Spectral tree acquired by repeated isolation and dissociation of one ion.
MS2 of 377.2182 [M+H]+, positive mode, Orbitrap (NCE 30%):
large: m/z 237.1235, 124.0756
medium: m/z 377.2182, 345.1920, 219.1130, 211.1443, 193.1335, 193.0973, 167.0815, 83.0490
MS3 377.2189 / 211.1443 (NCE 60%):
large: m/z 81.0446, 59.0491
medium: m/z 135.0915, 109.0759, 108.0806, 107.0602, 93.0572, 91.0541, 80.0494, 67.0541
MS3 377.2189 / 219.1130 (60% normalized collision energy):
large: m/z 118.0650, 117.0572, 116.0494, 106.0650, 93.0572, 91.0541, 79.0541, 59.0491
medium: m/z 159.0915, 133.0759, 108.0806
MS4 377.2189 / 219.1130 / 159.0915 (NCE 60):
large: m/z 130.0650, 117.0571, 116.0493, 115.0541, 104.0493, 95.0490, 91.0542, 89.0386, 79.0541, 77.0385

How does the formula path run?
C19H29N4O4+, minus C8H10N2O2 gives C11H19N2O2+
C19H29N4O4+, minus C7H14N2O2 gives C12H15N2O2+, minus C2H4O2 gives C10H11N2+
1. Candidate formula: C19H28N4O4
2. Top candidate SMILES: COCCn1nc2c(c1C(=O)NCCc1nc(C)oc1C)CC(C)OC2C
